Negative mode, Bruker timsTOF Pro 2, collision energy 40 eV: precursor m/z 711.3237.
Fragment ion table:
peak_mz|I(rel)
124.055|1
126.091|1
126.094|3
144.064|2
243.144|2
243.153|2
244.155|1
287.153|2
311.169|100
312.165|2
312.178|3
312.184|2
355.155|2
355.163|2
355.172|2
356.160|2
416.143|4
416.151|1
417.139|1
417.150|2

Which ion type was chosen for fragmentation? [2M-H]-
Monoisotopic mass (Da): 356.1660
Chemical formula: C16H22F2N4O3
Proposed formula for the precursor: C32H43F4N8O6-
Which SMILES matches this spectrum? CC1(C)CC(C(=O)N2CCC(n3nnc(C(=O)O)c3C(F)F)CC2)C1
